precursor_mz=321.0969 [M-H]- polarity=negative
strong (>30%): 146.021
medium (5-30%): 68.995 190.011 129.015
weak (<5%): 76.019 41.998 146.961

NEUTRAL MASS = 322.1041
CANDIDATE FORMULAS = C15H13F3N4O (+0.1 ppm), C17H19FO3S (+0.9 ppm), C11H15N8O2P (-4.3 ppm), C7H20F2N6O2S2 (-4.8 ppm), C12H14N6O5 (+5.0 ppm); 35 CHNOPSFCl formulas within 5 ppm
FORMULA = C15H13F3N4O
PRECURSOR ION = C15H12F3N4O-
FRAGMENTS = 76.019 C5H2N-; 68.995 CF3-; 41.998 CNO-
SMILES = O=C(NC1CN(c2ccccn2)C1)c1ccc(C(F)(F)F)nc1
INSTRUMENT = Orbitrap ID-X
COLLISION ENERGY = NCE 60%
